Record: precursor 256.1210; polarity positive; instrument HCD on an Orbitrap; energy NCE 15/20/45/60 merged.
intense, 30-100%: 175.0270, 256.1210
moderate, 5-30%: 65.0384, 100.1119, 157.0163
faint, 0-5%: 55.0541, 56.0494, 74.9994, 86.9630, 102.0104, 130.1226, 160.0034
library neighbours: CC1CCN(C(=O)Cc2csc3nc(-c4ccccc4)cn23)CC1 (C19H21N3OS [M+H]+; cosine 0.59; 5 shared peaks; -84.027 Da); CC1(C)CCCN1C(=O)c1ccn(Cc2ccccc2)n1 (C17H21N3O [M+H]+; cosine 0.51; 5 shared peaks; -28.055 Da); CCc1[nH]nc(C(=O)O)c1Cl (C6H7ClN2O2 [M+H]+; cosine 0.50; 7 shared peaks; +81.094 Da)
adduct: [M+H]+
candidate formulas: C12H18ClN3O (-0.5 ppm), C9H21NO5S (-1.3 ppm), C10H14FN5O2 (+2.2 ppm); 8 CHNOPSFCl formulas within 5 ppm
formula: C12H18ClN3O
fragments: 157.0163 C6H6ClN2O+, 100.1119 C6H14N+, 65.0384 C5H5+
smiles: CCc1n[nH]c(C(=O)N2CCCCCC2)c1Cl
